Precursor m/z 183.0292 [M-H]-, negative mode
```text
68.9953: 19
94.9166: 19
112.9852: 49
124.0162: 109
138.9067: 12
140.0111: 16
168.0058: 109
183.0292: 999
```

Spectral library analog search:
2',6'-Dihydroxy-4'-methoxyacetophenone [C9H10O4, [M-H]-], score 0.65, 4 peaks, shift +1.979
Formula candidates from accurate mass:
C6H10F2O2S (-2.6 ppm), C9H9FOS (+3.6 ppm), C8H8O5 (-3.8 ppm)
What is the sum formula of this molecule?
C8H8O5
Precursor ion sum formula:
C8H7O5-
Which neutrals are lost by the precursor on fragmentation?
CH3 (a methyl radical) to 168.0058
Which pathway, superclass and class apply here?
Shikimates and Phenylpropanoids; Phenolic acids (C6-C1)
Identify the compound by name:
Methyl gallate
Structure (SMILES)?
COC(=O)c1cc(O)c(O)c(O)c1
Which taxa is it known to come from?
Haematoxylum campechianum, Paeonia emodi, Galphimia glauca and others
Which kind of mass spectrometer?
Orbitrap ID-X
Energy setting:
NCE 20%
